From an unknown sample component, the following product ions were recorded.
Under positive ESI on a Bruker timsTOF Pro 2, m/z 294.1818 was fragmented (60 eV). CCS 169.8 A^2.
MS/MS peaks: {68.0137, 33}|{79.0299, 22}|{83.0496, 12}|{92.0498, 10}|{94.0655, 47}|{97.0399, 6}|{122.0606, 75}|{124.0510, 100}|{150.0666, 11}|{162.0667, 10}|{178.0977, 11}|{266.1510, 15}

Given [M+H]+, one obtains M = 294.1818 - 1.0073 = 293.1745 Da.
13 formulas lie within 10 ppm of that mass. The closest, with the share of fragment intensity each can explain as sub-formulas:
C8H23N9OS -0.4 ppm, 32%
C15H23N3O3 +2.0 ppm, 94%
C13H25F2N3S +2.7 ppm, 17%
C9H24N7O2P +5.5 ppm, 37%
C8H20FN9O2 +7.2 ppm, 31%
The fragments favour C15H23N3O3 (+2.0 ppm; RDBE 6).
Sub-formulas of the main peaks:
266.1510 C13H20N3O3+, loss of ethylene (C2H4)
178.0977 C9H12N3O+, loss of C6H12O2
162.0667 C8H8N3O+, loss of C7H16O2
150.0666 C7H8N3O+, loss of C8H16O2
124.0510 C5H6N3O+, loss of C10H18O2
122.0606 C7H8NO+, loss of C8H16N2O2
94.0655 C6H8N+, loss of C9H16N2O3
83.0496 C5H7O+, loss of C10H17N3O2
79.0299 C4H3N2+, loss of C11H21NO3
Record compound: 9-(6-ethoxypyrimidin-4-yl)-7,7-dimethyl-2,6-dioxa-9-azaspiro[4.5]decane [C15H23N3O3] CCOc1cc(N2CC(C)(C)OC3(CCOC3)C2)ncn1
